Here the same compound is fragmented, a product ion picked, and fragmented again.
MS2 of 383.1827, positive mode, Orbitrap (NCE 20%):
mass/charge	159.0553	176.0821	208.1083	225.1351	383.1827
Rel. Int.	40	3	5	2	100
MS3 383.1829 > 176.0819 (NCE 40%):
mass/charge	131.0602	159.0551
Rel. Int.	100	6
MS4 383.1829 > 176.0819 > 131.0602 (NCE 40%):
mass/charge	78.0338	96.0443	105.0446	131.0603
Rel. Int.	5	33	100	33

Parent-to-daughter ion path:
C19H23N6O3+ -(C10H13N3O2)-> C9H10N3O+ -(CH3NO)-> C8H7N2+
Precursor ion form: [M+H]+
Which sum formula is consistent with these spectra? C19H22N6O3
In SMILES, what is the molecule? Cn1c(N2CCC(NC(=O)Cc3cn4ccccc4n3)C2)cc(=O)n(C)c1=O
